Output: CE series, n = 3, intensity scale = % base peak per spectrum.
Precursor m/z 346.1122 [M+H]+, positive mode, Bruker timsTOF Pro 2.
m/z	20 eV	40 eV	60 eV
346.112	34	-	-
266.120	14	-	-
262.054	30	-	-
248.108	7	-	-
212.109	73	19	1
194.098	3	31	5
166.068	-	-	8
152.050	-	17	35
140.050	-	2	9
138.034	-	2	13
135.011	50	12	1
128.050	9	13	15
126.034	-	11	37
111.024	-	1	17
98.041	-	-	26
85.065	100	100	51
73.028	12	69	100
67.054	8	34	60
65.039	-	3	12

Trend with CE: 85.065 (C5H9O+) dominant early, 73.028 (C3H5O2+) dominant late.
Q: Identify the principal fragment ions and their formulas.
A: 266.120 C14H17FNO3+, 262.054 C10H13FNO4S+, 212.109 C11H15FNO2+, 194.098 C11H13FNO+, 135.011 C4H7O3S+, 128.050 C6H7FNO+, 126.034 C6H5FNO+, 111.024 C6H4FO+
Q: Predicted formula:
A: C15H20FNO5S
Q: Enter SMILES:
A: CS(=O)(=O)CCC(=O)Nc1cc(F)ccc1OCC1CCCO1
